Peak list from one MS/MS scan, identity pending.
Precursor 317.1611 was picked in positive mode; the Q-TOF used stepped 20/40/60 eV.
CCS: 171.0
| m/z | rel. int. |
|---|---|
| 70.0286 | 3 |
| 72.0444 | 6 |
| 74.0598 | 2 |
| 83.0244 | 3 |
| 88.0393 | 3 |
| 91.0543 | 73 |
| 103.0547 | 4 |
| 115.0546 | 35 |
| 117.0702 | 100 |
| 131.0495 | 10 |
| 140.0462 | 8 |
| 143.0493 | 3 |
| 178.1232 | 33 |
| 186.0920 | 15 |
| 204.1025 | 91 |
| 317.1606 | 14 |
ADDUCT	[M+H]+
FORMULA	C16H20N4O3
GROUPS	urea; benzene ring; morpholine
SMILES	Cc1noc(CNC(=O)N2CCOC(Cc3ccccc3)C2)n1
NAME	2-benzyl-N-[(3-methyl-1,2,4-oxadiazol-5-yl)methyl]morpholine-4-carboxamide
